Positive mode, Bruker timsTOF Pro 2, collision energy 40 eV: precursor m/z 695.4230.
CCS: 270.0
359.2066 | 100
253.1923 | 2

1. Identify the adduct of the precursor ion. [2M+Na]+
2. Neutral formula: C17H28N4O3
3. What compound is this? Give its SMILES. COC1CC(c2nnc(C)o2)N(CC(=O)NCC2CCCCC2)C1
